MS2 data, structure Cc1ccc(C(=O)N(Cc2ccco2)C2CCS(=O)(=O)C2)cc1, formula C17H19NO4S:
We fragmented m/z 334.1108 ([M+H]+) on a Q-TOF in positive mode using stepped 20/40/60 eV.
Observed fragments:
#1 Masse 119.050, Int. 20 [C8H7O+]
#2 Masse 91.055, Int. 6 [C7H7+]
#3 Masse 81.034, Int. 100 [C5H5O+]
CCS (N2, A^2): 175.0
